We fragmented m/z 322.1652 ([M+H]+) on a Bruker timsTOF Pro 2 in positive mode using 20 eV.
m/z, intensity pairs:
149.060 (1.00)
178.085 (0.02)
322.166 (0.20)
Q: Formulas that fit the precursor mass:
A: C17H23NO5 (+0.9 ppm), C10H20F5N5O (-2.7 ppm), C12H24ClN5O3 (+3.6 ppm); 28 CHNOPSFCl formulas within 10 ppm
Q: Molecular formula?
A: C17H23NO5
Q: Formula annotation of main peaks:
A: 149.060 C9H9O2+
Q: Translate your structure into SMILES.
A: O=C(O)C(CNCc1cccc2c1OCCO2)C1CCOCC1
